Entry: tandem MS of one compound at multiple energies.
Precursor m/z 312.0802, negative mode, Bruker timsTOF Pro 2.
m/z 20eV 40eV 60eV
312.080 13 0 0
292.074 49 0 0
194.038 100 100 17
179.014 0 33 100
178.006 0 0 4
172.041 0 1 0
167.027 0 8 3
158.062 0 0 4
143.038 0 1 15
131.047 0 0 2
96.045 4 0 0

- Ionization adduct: [M-H]-
- Assign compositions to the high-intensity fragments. 292.074 C15H15ClNO3-, 194.038 C10H9ClNO-
- Best-fit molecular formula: C15H17ClFNO3
- Write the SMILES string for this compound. CC(C)(C(=O)NC1CC(C(=O)O)C1)c1ccc(Cl)cc1F
